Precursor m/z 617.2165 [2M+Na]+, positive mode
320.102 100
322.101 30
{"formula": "C15H20ClNO3", "fragments": "320.102 C15H20ClNNaO3+", "rdbe": "6", "instrument": "Bruker timsTOF Pro 2", "collision_energy": "40 eV", "ccs": "239.6"}
